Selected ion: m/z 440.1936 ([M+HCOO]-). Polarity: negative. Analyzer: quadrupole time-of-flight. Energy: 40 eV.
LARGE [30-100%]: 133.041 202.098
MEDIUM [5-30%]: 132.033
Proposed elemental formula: C21H25N5O3. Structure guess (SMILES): CC(C)Oc1ccc(CNC(=O)N2CCN(c3nc4ccccc4o3)CC2)cn1.
